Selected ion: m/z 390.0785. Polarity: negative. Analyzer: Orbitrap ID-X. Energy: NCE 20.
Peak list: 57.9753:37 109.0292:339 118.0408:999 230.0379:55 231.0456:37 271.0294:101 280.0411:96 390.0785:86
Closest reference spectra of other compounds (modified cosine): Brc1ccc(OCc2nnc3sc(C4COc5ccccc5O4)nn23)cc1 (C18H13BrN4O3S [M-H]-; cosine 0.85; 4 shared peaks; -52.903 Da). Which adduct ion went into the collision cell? [M-H]-. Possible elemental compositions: C15H22NO7PS (+0.8 ppm), C18H13N7O2S (+1.6 ppm), C23H15F2NOS (+3.9 ppm), C12H15F2N7O4S (-4.2 ppm), C14H18F5NO4S (-4.8 ppm); 77 CHNOPSFCl formulas within 5 ppm. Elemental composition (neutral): C18H13N7O2S. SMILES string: c1ccc2c(c1)OCC(c1nn3c(Cn4nnc5ccccc54)nnc3s1)O2.
